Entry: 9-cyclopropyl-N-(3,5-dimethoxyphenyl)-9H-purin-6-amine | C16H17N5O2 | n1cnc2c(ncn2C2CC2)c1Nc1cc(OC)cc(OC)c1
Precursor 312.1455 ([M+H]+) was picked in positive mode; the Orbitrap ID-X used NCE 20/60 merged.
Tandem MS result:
dominant (>30%): 312.145. intermediate (5-30%): 256.083 / 270.099 / 296.114. minor (<5%): 254.104 / 255.075 / 268.119 / 272.114.
